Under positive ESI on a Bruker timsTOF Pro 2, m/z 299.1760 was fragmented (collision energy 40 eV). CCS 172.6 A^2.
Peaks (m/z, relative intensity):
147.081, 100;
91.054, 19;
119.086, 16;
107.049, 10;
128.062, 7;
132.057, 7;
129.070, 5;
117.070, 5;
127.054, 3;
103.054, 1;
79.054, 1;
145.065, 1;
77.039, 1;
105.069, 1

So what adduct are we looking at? [M+H]+
Determine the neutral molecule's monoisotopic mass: 298.1681
Which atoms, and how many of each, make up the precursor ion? C18H23N2O2+
Can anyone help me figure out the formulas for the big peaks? 147.081 C10H11O+; 128.062 C10H8+; 119.086 C9H11+; 107.049 C7H7O+; 91.054 C7H7+
State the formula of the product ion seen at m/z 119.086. C9H11+
Lost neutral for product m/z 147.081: C8H12N2O
Notable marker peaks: 107.049 = hydroxybenzyl; 91.054 = benzyl/tropylium
Formula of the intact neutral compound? C18H22N2O2
What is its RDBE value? 9
Which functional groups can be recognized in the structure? amide, nitrile, benzene ring
Identify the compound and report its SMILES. N#CC1(C(=O)NCCc2ccc3c(c2)CCO3)CCCCC1
